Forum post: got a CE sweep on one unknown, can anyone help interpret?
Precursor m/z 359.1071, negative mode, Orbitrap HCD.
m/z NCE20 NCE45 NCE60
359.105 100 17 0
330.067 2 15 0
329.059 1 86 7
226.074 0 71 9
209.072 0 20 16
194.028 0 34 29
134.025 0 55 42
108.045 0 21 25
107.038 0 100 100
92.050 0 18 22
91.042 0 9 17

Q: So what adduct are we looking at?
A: [M-H]-
Q: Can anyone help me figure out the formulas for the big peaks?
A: 330.067 C16H14N2O4S-; 329.059 C16H13N2O4S-; 226.074 C13H10N2O2-; 209.072 C13H9N2O-; 194.028 C9H8NO2S-; 134.025 C7H4NO2-; 108.045 C6H6NO-; 107.038 C6H5NO-
Q: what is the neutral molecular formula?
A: C18H20N2O4S
Q: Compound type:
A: Anilides
Q: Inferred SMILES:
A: CCOc1ccccc1NC(=O)c1ccccc1NS(=O)(=O)C1CC1
